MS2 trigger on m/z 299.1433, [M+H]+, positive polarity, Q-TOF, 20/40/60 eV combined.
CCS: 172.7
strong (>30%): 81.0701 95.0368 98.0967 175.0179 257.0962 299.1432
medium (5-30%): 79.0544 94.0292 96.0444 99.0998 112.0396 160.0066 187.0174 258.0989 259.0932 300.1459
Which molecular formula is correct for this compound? C14H22N2O3S
Note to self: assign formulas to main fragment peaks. 257.0962 C11H17N2O3S+; 98.0967 C6H12N+; 95.0368 C5H5NO+; 94.0292 C5H4NO+; 81.0701 C6H9+
Connectivity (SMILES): CC(C)Oc1cncc(S(=O)(=O)N2CCCC2(C)C)c1
